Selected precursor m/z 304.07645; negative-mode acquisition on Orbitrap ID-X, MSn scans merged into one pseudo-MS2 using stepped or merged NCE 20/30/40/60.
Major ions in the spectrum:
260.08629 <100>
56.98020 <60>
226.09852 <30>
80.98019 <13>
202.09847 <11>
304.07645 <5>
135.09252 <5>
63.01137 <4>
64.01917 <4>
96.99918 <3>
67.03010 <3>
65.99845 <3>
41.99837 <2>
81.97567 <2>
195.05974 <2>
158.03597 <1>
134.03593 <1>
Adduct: [M-H]-
Candidate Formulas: C14H15N3O3S (+1.0 ppm), C10H18ClF2NO5 (-1.4 ppm), C14H13ClFN5 (-2.0 ppm), C11H19ClF3NOS (+3.0 ppm), C13H20ClNO3S (-5.0 ppm); 29 CHNOPSFCl formulas within 5 ppm
Formula: C14H15N3O3S
Fragments: 260.08629 C13H14N3OS-, 135.09252 C8H11N2-, 80.98019 C4HS-, 64.01917 C4H2N-, 63.01137 C4HN-
Rdbe: 9
Smiles: C1CCC(n2ccc(C(=O)Nc3cc(C(=O)O)cs3)n2)C1
